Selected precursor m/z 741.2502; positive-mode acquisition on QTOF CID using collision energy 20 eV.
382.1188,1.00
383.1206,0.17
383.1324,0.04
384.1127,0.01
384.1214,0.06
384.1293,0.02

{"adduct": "[2M+Na]+", "formula": "C18H21N3O3S", "precursor_ion": "C36H42N6NaO6S2+"}
